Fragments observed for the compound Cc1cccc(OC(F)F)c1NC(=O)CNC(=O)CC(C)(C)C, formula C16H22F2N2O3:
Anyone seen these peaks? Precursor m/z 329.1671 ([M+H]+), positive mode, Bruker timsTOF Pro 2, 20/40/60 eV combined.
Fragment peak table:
156.1027:100
99.0811:70
128.1073:42
134.0611:20
154.0670:15
231.0946:12
174.0734:9
106.0655:7
211.0884:3
79.0537:2
Collision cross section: 246.7
